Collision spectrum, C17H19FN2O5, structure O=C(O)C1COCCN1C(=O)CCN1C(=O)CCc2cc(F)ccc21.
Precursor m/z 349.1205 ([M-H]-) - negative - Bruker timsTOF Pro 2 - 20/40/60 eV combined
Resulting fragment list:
abundant (30-100%): 184.0619 [C8H10NO4-] 164.0523 [C9H7FNO-]
less abundant (5-30%): 162.0366 [C9H5FNO-] 134.0415 [C8H5FN-] 71.0142 [C3H3O2-]
low abundance (0-5%): 349.1210 [C17H18FN2O5-] 162.0567 146.0412 [C9H5FN-] 144.0460 [C9H6NO-] 142.0300 [C9H4NO-] 140.0718 [C7H10NO2-] 136.0570 [C8H7FN-] 130.0512 [C5H8NO3-]
CCS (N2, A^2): 177.2
